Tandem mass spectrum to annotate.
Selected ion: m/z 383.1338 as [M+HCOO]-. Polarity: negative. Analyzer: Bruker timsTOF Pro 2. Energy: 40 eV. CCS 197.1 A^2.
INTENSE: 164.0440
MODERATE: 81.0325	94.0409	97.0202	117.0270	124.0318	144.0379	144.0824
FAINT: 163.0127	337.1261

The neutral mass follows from [M+HCOO]- as 383.1338 - 44.9982 = 338.1356 Da.
Elemental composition C16H17F3N4O (+0.4 ppm, RDBE 9), picked from 59 formulas within 10 ppm.
Proposed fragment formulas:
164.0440 C5H5F3N3-, loss of C12H13NO3
144.0824 C10H10N-, loss of C7H8F3N3O3
144.0379 C5H4F2N3-, loss of C12H14FNO3
124.0318 C5H3FN3-, loss of C12H15F2NO3
94.0409 C4H4N3-, loss of C13H14F3NO3
Bond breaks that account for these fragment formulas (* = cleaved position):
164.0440 *Nc1cnn(CC(F)(F)F)c1
144.0824 *NCc1ccc(C2CC2)cc1
94.0409 *Cn1cc(N*)cn1
The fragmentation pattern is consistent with O=C(NCc1ccc(C2CC2)cc1)Nc1cnn(CC(F)(F)F)c1, formula C16H17F3N4O.
